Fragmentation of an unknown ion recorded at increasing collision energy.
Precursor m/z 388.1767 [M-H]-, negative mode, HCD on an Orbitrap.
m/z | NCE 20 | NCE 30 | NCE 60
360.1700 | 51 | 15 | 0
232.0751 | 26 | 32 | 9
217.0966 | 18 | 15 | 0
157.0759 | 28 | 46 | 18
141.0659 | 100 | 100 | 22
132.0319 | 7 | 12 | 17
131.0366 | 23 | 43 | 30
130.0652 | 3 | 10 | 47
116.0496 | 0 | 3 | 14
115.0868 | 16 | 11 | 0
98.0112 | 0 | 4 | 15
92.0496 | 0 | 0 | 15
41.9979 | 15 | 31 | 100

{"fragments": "157.0759 C10H9N2-; 130.0652 C9H8N-; 116.0496 C8H6N-; 92.0496 C6H6N-; 41.9979 CNO-", "formula": "C22H23N5O2", "class": "Benzo-1,2,3-triazines", "smiles": "CC(C)C(C(=O)NCCc1c[nH]c2ccccc12)n1nnc2ccccc2c1=O", "name": "EiM07-17983"}
